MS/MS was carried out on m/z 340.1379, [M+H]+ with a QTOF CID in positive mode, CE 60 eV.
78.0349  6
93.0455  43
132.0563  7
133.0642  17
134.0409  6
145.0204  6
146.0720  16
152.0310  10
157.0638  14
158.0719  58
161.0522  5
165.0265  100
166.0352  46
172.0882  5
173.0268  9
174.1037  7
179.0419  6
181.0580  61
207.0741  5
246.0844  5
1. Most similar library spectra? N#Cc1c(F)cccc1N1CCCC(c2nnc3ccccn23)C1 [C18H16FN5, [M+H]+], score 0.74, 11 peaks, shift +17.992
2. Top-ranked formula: C18H15F2N5
3. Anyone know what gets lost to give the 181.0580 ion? C9H9N3
4. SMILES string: N#Cc1cc(F)c(N2CCCC(c3nnc4ccccn34)C2)c(F)c1
